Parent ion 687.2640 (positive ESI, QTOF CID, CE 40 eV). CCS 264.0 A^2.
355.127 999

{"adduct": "[2M+Na]+", "formula": "C17H20N2O5"}
